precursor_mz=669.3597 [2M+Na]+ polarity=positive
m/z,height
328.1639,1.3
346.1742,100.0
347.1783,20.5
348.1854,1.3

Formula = C16H25N3O4
Fragments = 346.1742 C16H25N3NaO4+
Instrument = Bruker timsTOF Pro 2
Collision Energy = 60 eV
Ccs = 257.9
